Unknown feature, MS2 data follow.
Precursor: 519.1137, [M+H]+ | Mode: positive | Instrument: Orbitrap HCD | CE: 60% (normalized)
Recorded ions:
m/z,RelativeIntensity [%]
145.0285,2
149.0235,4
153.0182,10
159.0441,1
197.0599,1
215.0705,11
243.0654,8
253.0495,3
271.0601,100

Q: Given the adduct [M+H]+, what is the neutral mass? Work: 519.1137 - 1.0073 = 518.1064 Da.
Candidate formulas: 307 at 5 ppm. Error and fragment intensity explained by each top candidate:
C19H19N8O8P +0.1 ppm, 100%
C20H19ClN8O7 -0.2 ppm, 100%
C27H25Cl2FO5 +0.2 ppm, 100%
C17H22N6O11S -0.6 ppm, 100%
C24H22O13 +0.7 ppm, 100%
Tied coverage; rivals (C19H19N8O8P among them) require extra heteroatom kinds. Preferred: C24H22O13, +0.7 ppm, RDBE 14.
Key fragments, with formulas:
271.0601 C15H11O5+, loss of C9H12O8
253.0495 C15H9O4+, loss of C9H14O9
243.0654 C14H11O4+, loss of C10H12O9
153.0182 C7H5O4+, loss of C17H18O9; flavonoid A-ring RDA ion (1,3A+)
149.0235 C8H5O3+, loss of C16H18O10
Candidate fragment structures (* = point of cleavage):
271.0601 *Oc1cc(O)c2c(=O)c(-c3ccc(O)cc3)coc2c1
253.0495 *c1cc(O)c2c(=O)c(-c3ccc(O)cc3)coc2c1
The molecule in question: Malonylgenistin (C24H22O13), SMILES c12c(O)cc(OC3OC(COC(=O)CC(=O)O)C(O)C(O)C3O)cc1occ(-c1ccc(O)cc1)c2=O.
Biosynthetic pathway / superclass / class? Shikimates and Phenylpropanoids / Isoflavonoids
Anyone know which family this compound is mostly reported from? Fabaceae
